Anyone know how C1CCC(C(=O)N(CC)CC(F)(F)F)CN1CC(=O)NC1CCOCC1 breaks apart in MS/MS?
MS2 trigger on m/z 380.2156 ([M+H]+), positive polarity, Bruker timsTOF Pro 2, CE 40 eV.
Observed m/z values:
S (30-100%): 251.138
M (5-30%): 124.076 152.071 208.095
W (0-5%): 96.081 140.069 380.216
CCS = 193.6
